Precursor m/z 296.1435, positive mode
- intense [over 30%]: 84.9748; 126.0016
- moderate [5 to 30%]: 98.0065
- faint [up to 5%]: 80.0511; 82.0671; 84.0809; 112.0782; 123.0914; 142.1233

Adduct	[M+H]+
Neutral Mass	295.1354
Candidate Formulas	C14H21N3O2S (+2.6 ppm), C11H20ClF2N5 (-4.4 ppm), C11H19F2N3O4 (+6.3 ppm); 22 CHNOPSFCl formulas within 10 ppm
Formula	C14H21N3O2S
Fragments	126.0016 C5H4NOS+, 98.0065 C4H4NS+
Groups	amide; piperidine
Smiles	CCCNC(=O)C1CCCN(C(=O)c2csnc2C)C1
Instrument	Bruker timsTOF Pro 2
Collision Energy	60 eV
Ccs	169.5
